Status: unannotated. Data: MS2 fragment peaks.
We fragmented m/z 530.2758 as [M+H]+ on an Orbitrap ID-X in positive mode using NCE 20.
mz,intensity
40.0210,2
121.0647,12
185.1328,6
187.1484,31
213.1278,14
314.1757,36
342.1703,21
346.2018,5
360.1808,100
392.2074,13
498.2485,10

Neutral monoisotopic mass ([M+H]+): 530.2758 - 1.0073 = 529.2685 Da
Tolerance 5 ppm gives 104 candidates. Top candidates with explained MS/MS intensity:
C21H37FN9O4P -0.9 ppm, 95%
C24H36N9O3P +1.2 ppm, 97%
C22H37ClFN9O3 -1.3 ppm, 95%
C29H39NO8 +1.8 ppm, 99%
C29H39NO8 is favoured by the fragmentation data (+1.8 ppm; RDBE 11).
Consistent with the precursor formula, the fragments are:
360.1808 C20H26NO5+, loss of C9H14O3
342.1703 C20H24NO4+, loss of C9H16O4
314.1757 C19H24NO3+, loss of C10H16O5
213.1278 C15H17O+, loss of C14H23NO7
187.1484 C14H19+, loss of C15H21NO8
Ontology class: Amino acids, peptides, and analogues
Formula C29H39NO8 - structure C(C)=CC=CC=CC(=O)OC1C(OC)C2=C(C(=O)N(C(CCC(=O)O)C(=O)O)C2)C2(C)CCCC(C)(C)C12.
